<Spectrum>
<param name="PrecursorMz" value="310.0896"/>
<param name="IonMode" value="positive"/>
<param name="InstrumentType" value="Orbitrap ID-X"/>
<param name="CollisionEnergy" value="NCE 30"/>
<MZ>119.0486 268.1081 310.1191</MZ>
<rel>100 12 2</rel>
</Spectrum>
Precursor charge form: [M+H-H2O]+. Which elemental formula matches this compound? C18H17NO3S. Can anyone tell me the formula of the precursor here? C18H16NO2S+. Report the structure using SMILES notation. c1ccc(C(=O)NCC(O)c2ccc(-c3ccsc3)o2)c(C)c1.
